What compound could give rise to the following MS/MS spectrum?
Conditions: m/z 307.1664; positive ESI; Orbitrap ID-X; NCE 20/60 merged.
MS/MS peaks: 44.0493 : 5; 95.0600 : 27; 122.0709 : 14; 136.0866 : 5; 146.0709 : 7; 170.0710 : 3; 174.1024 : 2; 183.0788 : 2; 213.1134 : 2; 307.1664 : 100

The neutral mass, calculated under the [M+H]+ assumption, is 307.1664 - 1.0073 = 306.1591 Da.
Q: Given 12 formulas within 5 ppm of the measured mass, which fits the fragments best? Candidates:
C17H18N6 -0.6 ppm, 100%
C9H22N8O2S +1.6 ppm, 86%
C14H19FN6O -4.3 ppm, 100%
Equal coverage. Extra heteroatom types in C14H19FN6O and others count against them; C17H18N6 stands (-0.6 ppm, RDBE 12).
Peak-by-peak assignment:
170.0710 C10H8N3+, loss of C7H11N3
146.0709 C8H8N3+, loss of C9H11N3
136.0866 C7H10N3+, loss of C10H9N3
122.0709 C6H8N3+, loss of C11H11N3
95.0600 C5H7N2+, loss of C12H12N4
44.0493 C2H6N+, loss of C15H13N5
For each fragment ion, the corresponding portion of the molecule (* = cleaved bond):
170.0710 *C1CN(c2cccnc2C#N)CC1*
146.0709 *CN(C*)c1cccnc1C#N
136.0866 *CN(C*)c1ncncc1C
95.0600 *c1ncncc1C
ID: Cc1cncnc1N1CC2CN(c3cccnc3C#N)CC2C1  FORMULA: C17H18N6
